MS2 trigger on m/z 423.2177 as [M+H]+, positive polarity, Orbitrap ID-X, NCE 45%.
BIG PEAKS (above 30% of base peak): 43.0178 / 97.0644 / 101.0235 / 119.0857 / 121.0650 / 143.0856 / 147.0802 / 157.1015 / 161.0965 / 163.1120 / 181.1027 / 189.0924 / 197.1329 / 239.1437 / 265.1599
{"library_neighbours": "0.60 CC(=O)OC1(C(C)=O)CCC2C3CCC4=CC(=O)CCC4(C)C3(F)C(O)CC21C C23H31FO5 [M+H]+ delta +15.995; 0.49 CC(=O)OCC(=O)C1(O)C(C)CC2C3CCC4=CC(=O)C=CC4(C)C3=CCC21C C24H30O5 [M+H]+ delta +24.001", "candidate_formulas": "C23H31FO6 (-0.1 ppm), C16H31FN6O4S (-1.7 ppm), C15H34F3N4O2PS (+2.9 ppm), C14H30F4N6O2S (+4.1 ppm), C13H32F2N6O5S (-4.4 ppm); 55 CHNOPSFCl formulas within 5 ppm", "formula": "C23H31FO6", "groups": "ester, ketone, alcohol, steroid-type tetracycle", "smiles": "CC(=O)OCC(=O)C1(O)CCC2C3CCC4=CC(=O)CCC4(C)C3(F)C(O)CC21C", "name": "Fludrocortisone acetate"}
